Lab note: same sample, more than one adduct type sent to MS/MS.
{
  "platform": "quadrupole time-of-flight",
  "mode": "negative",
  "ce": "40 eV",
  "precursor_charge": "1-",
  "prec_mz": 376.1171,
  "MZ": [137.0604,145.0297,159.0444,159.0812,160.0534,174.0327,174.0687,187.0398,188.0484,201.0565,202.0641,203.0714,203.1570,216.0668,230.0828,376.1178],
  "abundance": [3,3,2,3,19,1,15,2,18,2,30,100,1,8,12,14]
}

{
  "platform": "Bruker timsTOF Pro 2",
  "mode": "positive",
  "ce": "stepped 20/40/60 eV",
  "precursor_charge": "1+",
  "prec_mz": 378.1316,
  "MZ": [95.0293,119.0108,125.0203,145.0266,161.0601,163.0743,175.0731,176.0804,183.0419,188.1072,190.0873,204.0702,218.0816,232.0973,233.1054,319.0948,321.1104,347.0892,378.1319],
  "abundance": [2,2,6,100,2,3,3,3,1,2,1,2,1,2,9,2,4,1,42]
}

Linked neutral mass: 377.1244 from 376.1171 as [M-H]-; 377.1243 from 378.1316 as [M+H]+
FORMULA	C20H18F3NO3
FRAGMENTS	from the [M-H]- precursor, 230.0828 C13H12NO3-, 216.0668 C12H10NO3-, 203.0714 C12H11O3-, 174.0687 C11H10O2-, 160.0534 C10H8O2-
SMILES	c1(F)cc(CN(C)Cc2cc(=O)oc3cc(O)c(CC)cc23)cc(F)c1F
